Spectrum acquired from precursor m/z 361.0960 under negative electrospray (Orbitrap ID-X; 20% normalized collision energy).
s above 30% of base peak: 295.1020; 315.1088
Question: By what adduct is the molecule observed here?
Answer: [M+Cl]-
Question: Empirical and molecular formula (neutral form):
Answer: C18H18N2O4
Question: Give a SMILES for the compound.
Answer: CC(O)(CNC(=O)c1cc(-c2ccccc2)on1)Cc1ccco1
